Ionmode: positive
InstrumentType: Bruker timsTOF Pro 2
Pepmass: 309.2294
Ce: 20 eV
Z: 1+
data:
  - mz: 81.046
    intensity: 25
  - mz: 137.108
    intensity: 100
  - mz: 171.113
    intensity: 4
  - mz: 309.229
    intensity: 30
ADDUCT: [M+H]+
CANDIDATE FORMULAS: C13H29FN4O3 (-0.8 ppm), C14H33N2O3P (-2.5 ppm), C16H28N4O2 (+2.9 ppm), C11H29ClN8 (+5.7 ppm), C13H32N4O2S (-8.0 ppm); 10 CHNOPSFCl formulas within 10 ppm
FORMULA: C16H28N4O2
SMILES: C1CN(Cc2cnn(C(C)(C)C)c2)CCN1CCCC(=O)O
